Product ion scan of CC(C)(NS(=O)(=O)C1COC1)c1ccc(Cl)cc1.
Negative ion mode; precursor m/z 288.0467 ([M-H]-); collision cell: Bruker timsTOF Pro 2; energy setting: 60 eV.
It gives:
**DOMINANT (above 30% of base peak)** 63.9627, 90.9854, 111.0000, 120.9956
**INTERMEDIATE (5-30%)** 64.9712, 77.9655, 78.9749
**MINOR (below 5%)** 79.9572
Collision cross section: 163.4
